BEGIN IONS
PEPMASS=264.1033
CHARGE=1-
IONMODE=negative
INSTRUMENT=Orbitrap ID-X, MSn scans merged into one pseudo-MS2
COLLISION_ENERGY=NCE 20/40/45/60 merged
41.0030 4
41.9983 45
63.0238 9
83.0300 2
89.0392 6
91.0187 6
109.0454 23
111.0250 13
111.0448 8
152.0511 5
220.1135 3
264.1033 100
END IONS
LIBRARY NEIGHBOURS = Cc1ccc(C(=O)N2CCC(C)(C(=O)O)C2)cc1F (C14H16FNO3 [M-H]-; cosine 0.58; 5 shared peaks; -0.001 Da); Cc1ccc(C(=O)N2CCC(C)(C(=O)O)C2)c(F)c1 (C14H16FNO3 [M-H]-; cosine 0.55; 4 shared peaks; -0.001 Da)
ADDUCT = [M-H]-
FORMULA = C14H16FNO3
FRAGMENTS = 109.0454 C7H6F-, 63.0238 C5H3-, 41.9983 CNO-
DIAGNOSTIC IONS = 41.9983 = cyanate
SMILES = C(=O)(O)C1CCC(NC(=O)c2cc(F)ccc2C)C1
